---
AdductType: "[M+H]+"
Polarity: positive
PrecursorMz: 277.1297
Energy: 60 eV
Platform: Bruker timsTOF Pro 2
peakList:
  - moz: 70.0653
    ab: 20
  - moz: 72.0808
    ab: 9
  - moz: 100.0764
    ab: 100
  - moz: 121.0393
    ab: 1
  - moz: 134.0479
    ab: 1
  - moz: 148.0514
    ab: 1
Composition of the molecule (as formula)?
C13H16N4O3
Identify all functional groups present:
amide, tertiary amine, benzene ring, morpholine, imidazole
Title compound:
2-(morpholin-4-yl)-N-(2-oxo-2,3-dihydro-1H-1,3-benzodiazol-5-yl)acetamide
Resolved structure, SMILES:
O=C(CN1CCOCC1)Nc1ccc2[nH]c(=O)[nH]c2c1
